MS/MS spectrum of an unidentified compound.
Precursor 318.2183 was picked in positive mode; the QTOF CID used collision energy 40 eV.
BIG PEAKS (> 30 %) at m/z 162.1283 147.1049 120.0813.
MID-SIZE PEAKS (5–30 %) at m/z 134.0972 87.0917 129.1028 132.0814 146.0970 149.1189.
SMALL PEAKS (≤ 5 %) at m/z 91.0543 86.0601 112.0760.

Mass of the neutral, [M+H]+ basis: 318.2183 - 1.0073 = 317.2110 Da
Mass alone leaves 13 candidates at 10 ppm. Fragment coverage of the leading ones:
C11H27N9S 0.0 ppm, 87%
C18H27N3O2 +2.2 ppm, 98%
C11H24FN9O +7.1 ppm, 92%
C13H25F2N7 -9.2 ppm, 87%
C16H26F3N3 +9.9 ppm, 87%
Note: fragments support C18H27N3O2 best. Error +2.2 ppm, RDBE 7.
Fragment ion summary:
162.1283 C11H16N+, loss of C7H12N2O2
149.1189 C10H15N+, loss of C8H13N2O2
147.1049 C10H13N+, loss of C8H15N2O2
146.0970 C10H12N+, loss of C8H16N2O2
134.0972 C9H12N+, loss of C9H16N2O2
132.0814 C9H10N+, loss of C9H18N2O2
129.1028 C6H13N2O+, loss of C12H15NO
120.0813 C8H10N+, loss of C10H18N2O2
87.0917 C4H11N2+, loss of C14H17NO2
Observed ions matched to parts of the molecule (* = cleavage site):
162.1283 *CNc1c(C)cccc1C(C)C
149.1189 *Nc1c(C)cccc1C(C)C
147.1049 *Nc1c(C)cccc1C(C)C
146.0970 *Nc1c(C)cccc1C(C)C
Correct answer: CC(=O)N1CCN(C(=O)CNc2c(C)cccc2C(C)C)CC1 with formula C18H27N3O2
